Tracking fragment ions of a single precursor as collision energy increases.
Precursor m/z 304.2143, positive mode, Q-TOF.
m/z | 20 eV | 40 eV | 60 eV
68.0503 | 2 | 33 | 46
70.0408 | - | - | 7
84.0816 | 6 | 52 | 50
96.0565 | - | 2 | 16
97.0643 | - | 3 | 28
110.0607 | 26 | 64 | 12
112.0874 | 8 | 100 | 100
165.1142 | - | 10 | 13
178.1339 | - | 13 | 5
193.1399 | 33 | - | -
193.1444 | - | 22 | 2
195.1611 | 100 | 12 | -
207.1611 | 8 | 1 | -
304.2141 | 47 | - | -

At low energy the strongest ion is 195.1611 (C10H19N4+), but at high energy 112.0874 (C5H10N3+) outgrows it.
adduct	[M+H]+
fragments	195.1611 C10H19N4+; 193.1444 C10H17N4+; 178.1339 C10H16N3+; 165.1142 C8H13N4+; 112.0874 C5H10N3+; 110.0607 C6H8NO+; 96.0565 C4H6N3+; 84.0816 C5H10N+
formula	C16H25N5O
smiles	CC(C)c1nc(C2CCCCN2Cc2c(C)noc2C)n[nH]1
